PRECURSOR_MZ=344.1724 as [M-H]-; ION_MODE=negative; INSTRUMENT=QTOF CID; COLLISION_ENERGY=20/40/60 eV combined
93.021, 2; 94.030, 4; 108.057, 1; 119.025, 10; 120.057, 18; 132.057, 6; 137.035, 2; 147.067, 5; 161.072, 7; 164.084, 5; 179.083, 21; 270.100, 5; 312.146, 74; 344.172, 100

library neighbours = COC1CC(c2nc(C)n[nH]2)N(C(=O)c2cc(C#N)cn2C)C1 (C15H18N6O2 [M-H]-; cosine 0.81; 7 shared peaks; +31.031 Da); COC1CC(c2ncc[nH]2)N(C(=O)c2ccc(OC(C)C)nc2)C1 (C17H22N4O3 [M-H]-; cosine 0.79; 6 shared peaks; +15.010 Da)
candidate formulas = C14H27ClF3N3O (+0.6 ppm), C17H23N5O3 (-1.2 ppm), C12H24ClN9O (+1.3 ppm), C14H29F2NO4S (+3.3 ppm), C15H28N3O4P (-6.0 ppm); 39 CHNOPSFCl formulas within 10 ppm
formula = C17H23N5O3
precursor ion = C17H22N5O3-
fragments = 312.146 C16H18N5O2-, 179.083 C9H11N2O2-, 164.084 C8H10N3O-, 161.072 C9H9N2O-, 147.067 C7H7N4-, 132.057 C7H6N3-, 120.057 C6H6N3-, 119.025 C6H3N2O-
rdbe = 9
groups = amide; methoxy; pyridine; pyrrolidine
smiles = COC1CC(c2nc(C)n[nH]2)N(C(=O)c2ccnc(OC(C)C)c2)C1
